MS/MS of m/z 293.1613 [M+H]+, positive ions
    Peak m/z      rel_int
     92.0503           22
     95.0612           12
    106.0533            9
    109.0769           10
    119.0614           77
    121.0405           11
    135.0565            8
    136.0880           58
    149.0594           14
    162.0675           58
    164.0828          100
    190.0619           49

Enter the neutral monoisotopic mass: 292.1535
Which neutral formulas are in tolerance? C14H20N4O3 (+1.7 ppm), C11H21FN4O4 (-2.3 ppm), C12H25N2O4P (-4.0 ppm); 14 CHNOPSFCl formulas within 10 ppm
Elemental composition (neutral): C14H20N4O3
Which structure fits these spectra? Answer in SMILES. CCC(COC)NC(=O)Nc1cc(-c2ccco2)nn1C
Instrument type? Bruker timsTOF Pro 2
Collision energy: 40 eV
CCS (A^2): 170.1
